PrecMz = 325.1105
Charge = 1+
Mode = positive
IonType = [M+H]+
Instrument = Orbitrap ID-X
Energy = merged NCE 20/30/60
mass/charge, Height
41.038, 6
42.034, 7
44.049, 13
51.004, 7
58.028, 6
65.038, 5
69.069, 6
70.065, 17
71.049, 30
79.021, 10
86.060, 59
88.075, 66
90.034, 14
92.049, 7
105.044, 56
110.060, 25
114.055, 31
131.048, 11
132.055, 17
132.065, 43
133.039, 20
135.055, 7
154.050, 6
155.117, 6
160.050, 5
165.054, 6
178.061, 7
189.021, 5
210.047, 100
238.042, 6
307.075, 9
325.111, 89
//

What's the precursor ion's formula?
C14H15F2N4O3+
Determine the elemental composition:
C14H14F2N4O3
Inferred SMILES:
C(=O)(Nc1ccc(-c2noc(C(F)F)n2)cc1)N1CCCCO1
